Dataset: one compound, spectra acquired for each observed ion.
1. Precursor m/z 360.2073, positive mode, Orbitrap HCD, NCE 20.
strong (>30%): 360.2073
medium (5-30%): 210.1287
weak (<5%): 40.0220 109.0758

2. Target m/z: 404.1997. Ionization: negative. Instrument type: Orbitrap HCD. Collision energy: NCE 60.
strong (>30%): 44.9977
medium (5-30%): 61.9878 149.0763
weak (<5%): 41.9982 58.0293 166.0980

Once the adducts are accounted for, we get 359.2000 from 360.2073 as [M+H]+, 359.2015 from 404.1997 as [M+HCOO]-.
Formula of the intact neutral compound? C20H26FN3O2. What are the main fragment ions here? from the [M+HCOO]- precursor, 166.0980 C8H12N3O-, 58.0293 C2H4NO-. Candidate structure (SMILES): Cc1n[nH]c(C)c1CCC(=O)N1CCC(CO)(Cc2ccc(F)cc2)C1.
